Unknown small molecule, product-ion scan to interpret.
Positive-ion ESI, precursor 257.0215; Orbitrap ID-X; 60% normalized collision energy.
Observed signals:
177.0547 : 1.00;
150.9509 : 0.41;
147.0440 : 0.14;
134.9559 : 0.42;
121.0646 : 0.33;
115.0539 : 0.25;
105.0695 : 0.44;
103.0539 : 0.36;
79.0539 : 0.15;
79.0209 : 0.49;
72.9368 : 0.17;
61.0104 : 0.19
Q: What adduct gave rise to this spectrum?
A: [M+H]+
Q: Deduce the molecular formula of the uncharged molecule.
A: C10H9O6P
Q: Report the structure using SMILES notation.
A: Cc1cc(=O)oc2cc(OP(=O)(O)O)ccc12
Q: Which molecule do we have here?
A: 4-Methylumbelliferyl phosphate
